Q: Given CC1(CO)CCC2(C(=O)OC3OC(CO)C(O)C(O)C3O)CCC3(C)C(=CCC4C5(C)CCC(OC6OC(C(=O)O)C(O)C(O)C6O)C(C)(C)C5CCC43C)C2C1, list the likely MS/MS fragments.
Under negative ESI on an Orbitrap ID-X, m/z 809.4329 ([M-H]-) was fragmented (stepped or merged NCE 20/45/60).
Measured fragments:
# big peaks [above 30% of base peak]
75.0084 [C2H3O3-]; 85.0291 [C4H5O2-]; 113.0241 [C5H5O3-]
